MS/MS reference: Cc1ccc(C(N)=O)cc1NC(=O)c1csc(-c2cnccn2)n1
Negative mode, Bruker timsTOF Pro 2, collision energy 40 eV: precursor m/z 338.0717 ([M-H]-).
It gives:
        Mass    rel. int.
-------------------------
    111.0029            2
    132.0449            5
    149.0681            9
    149.0723            6
    155.0582            2
    162.0130          100
    175.0506           16
